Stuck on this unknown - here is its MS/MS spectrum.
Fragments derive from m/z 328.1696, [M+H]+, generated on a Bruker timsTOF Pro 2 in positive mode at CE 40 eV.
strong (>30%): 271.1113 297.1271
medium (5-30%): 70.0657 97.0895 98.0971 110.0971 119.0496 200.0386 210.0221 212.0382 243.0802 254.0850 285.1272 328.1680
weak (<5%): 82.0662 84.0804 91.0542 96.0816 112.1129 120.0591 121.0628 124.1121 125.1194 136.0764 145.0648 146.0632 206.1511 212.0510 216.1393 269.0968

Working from [M+H]+: M = 328.1696 - 1.0073 = 327.1623 Da.
10 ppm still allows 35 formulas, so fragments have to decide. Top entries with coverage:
C15H23ClFN5 -0.9 ppm, 95%
C15H25N3O3S +2.0 ppm, 100%
C10H26ClN7OS +4.6 ppm, 95%
C9H26N7O2PS +5.2 ppm, 96%
C15H25N3O3S explains the most fragment signal, so it is taken as the formula (+2.0 ppm, 5 rings plus double bonds).
Observed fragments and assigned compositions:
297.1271 C14H21N2O3S+, loss of methylamine (CH5N)
285.1272 C13H21N2O3S+, loss of C2H5N
271.1113 C12H19N2O3S+, loss of C3H7N
243.0802 C10H15N2O3S+, loss of C5H11N
212.0382 C9H10NO3S+, loss of C6H16N2
210.0221 C9H8NO3S+, loss of C6H18N2
200.0386 C8H10NO3S+, loss of C7H16N2
110.0971 C7H12N+, loss of C8H14N2O3S
98.0971 C6H12N+, loss of C9H14N2O3S
Formula C15H25N3O3S - structure CN1CCN(CCOc2ccc(S(N)(=O)=O)cc2)CC1(C)C.
